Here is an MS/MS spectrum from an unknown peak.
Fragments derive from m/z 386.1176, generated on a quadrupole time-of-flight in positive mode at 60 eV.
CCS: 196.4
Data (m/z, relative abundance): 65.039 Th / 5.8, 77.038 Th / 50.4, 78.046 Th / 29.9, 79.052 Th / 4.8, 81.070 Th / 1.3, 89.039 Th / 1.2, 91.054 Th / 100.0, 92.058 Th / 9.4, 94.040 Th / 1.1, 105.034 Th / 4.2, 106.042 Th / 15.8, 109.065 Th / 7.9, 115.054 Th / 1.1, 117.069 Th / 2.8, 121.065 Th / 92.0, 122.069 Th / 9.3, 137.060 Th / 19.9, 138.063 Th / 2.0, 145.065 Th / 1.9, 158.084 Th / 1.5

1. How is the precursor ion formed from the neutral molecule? [M+H]+
2. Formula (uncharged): C19H19N3O4S
3. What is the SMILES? S(=O)(=O)(Nc1nnc(-c2ccc3c(c2)CCC3)o1)c1ccc(OC)cc1C
